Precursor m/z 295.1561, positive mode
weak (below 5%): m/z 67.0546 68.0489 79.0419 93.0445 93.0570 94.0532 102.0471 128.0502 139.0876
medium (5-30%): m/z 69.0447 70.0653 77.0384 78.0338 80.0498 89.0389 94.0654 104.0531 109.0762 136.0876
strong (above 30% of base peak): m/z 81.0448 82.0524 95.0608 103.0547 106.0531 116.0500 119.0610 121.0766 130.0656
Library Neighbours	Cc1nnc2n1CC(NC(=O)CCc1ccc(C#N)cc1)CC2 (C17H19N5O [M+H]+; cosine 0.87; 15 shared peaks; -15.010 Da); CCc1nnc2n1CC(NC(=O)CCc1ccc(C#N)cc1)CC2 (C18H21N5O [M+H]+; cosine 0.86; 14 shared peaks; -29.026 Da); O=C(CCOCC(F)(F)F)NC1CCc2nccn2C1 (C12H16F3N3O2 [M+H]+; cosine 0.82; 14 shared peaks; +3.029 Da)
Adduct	[M+H]+
Formula	C17H18N4O
Fragments	121.0766 C7H9N2+; 106.0531 C6H6N2+; 103.0547 C8H7+; 95.0608 C5H7N2+; 82.0524 C4H6N2+
Diagnostic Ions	77.0384 = phenyl
Smiles	N#Cc1ccc(CCC(=O)NC2CCc3nccn3C2)cc1
Instrument	Bruker timsTOF Pro 2
Collision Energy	60 eV
Ccs	163.5
